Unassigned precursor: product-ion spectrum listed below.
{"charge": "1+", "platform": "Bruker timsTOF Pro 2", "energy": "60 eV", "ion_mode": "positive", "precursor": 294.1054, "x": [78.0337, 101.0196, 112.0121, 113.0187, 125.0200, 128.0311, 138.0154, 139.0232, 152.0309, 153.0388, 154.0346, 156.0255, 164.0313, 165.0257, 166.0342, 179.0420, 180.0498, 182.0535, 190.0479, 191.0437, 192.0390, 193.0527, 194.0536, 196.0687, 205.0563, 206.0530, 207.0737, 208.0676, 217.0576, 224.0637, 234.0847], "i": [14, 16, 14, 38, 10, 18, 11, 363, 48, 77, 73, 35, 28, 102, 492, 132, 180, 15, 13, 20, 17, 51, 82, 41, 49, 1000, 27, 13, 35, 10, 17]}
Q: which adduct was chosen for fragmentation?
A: [M+H]+
Q: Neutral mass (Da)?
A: 293.0976
Q: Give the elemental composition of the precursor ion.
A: C14H14F2N3O2+
Q: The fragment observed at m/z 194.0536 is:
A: C9H6F2N3+
Q: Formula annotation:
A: C14H13F2N3O2
Q: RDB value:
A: 9
Q: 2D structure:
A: COC(=O)C1CCCN1c1ncnc2cc(F)c(F)cc12
